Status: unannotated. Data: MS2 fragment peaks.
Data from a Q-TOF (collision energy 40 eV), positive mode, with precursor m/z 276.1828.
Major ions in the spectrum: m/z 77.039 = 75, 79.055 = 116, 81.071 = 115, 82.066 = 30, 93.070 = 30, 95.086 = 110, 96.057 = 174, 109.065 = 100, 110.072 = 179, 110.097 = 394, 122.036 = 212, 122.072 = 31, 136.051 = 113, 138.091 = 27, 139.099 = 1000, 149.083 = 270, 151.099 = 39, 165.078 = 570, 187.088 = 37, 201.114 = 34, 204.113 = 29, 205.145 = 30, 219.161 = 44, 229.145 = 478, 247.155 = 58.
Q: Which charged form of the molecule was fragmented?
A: [M+H]+
Q: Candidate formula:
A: C14H21N5O
Q: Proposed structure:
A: O=C(Nc1cc2n(n1)CCNC2)C1NCC12CCCC2
